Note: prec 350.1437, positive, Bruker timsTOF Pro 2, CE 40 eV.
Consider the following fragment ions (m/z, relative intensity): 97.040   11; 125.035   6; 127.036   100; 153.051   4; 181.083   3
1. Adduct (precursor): [M+H]+
2. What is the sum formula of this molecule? C16H17F2N5O2
3. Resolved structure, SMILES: NC(=O)Cn1cc(C(=O)NCC2(c3c(F)cccc3F)CCC2)nn1
